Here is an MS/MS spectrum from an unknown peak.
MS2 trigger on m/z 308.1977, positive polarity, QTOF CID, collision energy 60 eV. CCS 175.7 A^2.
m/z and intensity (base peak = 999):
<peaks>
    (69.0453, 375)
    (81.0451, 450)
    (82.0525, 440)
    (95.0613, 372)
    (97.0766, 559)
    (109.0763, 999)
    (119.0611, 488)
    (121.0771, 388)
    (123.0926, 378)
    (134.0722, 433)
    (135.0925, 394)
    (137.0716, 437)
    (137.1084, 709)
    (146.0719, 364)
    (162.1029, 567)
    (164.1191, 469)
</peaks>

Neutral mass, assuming [M+H]+: 308.1977 - 1.0073 = 307.1904 Da.
Candidate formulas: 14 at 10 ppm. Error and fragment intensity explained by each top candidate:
C9H25N9OS +0.5 ppm, 55%
C16H25N3O3 +2.7 ppm, 100%
C14H22FN7 -5.4 ppm, 100%
No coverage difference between C16H25N3O3 and C14H22FN7 was observed; formula = C16H25N3O3 (+2.7 ppm, RDBE 6).
Key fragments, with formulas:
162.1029 C9H12N3+, loss of C7H14O3
137.1084 C8H13N2+, loss of C8H13NO3
119.0611 C7H7N2+, loss of C9H19NO3
109.0763 C6H9N2+, loss of C10H17NO3
97.0766 C5H9N2+, loss of C11H17NO3
Assign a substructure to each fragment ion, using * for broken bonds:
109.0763 *C(*)c1nccn1CC
97.0766 *c1nccn1CC
Identity: 2-(cyclopropylmethoxy)-N-[(2S,3S)-2-(1-ethyl-1H-imidazol-2-yl)oxolan-3-yl]propanamide, C16H25N3O3, structure CCn1ccnc1C1OCCC1NC(=O)C(C)OCC1CC1.
